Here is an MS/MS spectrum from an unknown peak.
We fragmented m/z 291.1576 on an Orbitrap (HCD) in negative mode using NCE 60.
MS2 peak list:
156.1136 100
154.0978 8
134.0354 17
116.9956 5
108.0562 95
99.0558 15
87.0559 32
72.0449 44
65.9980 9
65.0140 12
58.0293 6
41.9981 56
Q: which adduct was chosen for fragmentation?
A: [M-H]-
Q: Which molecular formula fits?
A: C13H20N6O2
Q: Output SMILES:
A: Cc1nnccc1NC(=O)N1CCN(CC(=O)NC)CC1
